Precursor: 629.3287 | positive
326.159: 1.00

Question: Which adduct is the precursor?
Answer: [2M+Na]+
Question: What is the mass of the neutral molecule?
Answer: 303.1695
Question: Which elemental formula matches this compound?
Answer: C15H21N5O2
Question: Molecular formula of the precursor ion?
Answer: C30H42N10NaO4+
Question: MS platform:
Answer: Bruker timsTOF Pro 2
Question: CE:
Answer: 20/40/60 eV combined
Question: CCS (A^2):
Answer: 249.1
